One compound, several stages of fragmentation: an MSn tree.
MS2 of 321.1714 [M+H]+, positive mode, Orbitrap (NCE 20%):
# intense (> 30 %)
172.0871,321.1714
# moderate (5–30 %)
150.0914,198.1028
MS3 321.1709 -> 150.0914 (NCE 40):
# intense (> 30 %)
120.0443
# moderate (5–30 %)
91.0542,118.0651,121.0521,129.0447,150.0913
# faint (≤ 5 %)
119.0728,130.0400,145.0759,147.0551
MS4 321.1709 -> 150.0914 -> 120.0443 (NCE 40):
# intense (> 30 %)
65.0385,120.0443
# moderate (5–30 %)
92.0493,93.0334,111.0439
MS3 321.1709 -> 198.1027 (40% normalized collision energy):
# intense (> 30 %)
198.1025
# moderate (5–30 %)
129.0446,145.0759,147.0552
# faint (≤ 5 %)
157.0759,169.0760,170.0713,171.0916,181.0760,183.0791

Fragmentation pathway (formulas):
C19H21N4O+ -(C10H9N3)-> C9H12NO+ -(C2H6)-> C7H6NO+
C19H21N4O+ -(C7H9NO)-> C12H12N3+
Formula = C19H20N4O
Smiles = COc1ccccc1N1CCN(c2cnc3ccccc3n2)CC1
Name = 2-[4-(2-methoxyphenyl)piperazin-1-yl]quinoxaline
